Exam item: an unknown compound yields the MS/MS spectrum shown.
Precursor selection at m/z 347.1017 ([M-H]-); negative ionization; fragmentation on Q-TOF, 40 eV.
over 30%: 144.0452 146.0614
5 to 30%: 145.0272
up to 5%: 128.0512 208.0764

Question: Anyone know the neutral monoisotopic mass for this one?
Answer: 348.1086
Question: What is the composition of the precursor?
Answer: C18H14F3N2O2-
Question: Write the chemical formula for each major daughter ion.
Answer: 146.0614 C9H8NO-, 145.0272 C7H4F3-, 144.0452 C9H6NO-
Question: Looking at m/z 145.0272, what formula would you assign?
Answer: C7H4F3-
Question: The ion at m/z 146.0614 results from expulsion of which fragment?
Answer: C9H6F3NO
Question: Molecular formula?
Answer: C18H15F3N2O2
Question: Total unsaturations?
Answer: 11
Question: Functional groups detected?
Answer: amide, lactam, benzene ring, trifluoromethyl
Question: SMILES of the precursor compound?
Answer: O=C1CC(C(=O)NCc2ccc(C(F)(F)F)cc2)c2ccccc2N1
